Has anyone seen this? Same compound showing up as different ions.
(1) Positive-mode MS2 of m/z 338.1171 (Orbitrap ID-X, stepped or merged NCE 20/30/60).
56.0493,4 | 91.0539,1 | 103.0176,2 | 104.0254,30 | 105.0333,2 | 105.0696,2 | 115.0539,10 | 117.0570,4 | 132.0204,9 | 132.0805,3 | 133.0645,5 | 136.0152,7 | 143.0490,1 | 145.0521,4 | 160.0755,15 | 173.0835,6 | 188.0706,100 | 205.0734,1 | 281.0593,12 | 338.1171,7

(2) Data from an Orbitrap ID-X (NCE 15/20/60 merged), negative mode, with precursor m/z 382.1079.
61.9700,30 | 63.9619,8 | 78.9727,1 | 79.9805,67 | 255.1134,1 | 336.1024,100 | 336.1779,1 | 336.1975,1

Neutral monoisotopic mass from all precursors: 337.1098 from 338.1171 as [M+H]+; 337.1097 from 382.1079 as [M+HCOO]-.
Question: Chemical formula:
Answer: C15H19N3O4S
Question: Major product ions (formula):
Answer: from the [M+H]+ precursor, 281.0593 C12H13N2O4S+; 188.0706 C11H10NO2+; 173.0835 C11H11NO+; 160.0755 C10H10NO+; 117.0570 C8H7N+
Question: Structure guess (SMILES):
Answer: NS(=O)(=O)C1CCN(C(=O)c2ccc(C(=O)NC3CC3)cc2)C1
